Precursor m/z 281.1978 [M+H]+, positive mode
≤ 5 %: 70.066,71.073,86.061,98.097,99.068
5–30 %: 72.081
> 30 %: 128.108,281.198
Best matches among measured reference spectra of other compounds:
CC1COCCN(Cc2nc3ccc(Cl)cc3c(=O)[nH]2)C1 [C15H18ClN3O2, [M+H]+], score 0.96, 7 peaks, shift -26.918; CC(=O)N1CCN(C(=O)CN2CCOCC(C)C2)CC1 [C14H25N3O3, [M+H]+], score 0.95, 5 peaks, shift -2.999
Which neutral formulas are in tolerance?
C11H25FN4O3 (-1.9 ppm), C14H24N4O2 (+2.1 ppm), C12H29N2O3P (-3.8 ppm), C13H29ClN2O2 (-4.4 ppm); 7 CHNOPSFCl formulas within 10 ppm
What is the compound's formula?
C14H24N4O2
Major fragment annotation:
128.108 C7H14NO+, 72.081 C4H10N+
Identified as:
2-(6-methyl-1,4-oxazepan-4-yl)-N-(2-propyl-2,3-dihydro-1H-pyrazol-3-ylidene)acetamide
Assigned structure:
CCCn1[nH]ccc1=NC(=O)CN1CCOCC(C)C1
Instrument:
Bruker timsTOF Pro 2
Collision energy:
stepped 20/40/60 eV
CCS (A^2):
170.3
